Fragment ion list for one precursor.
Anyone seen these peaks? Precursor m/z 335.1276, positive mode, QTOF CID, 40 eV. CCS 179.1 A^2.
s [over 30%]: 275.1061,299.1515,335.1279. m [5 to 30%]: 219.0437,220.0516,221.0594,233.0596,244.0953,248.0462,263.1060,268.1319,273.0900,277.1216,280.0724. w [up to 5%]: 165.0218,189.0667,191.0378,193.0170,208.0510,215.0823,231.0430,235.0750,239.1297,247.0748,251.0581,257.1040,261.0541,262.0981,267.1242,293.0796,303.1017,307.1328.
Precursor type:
[M+H]+
Q: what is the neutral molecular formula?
C16H19ClN4O2
Q: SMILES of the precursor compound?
COCC(=O)Nc1cc(-c2nnc3n2CCCCC3)ccc1Cl
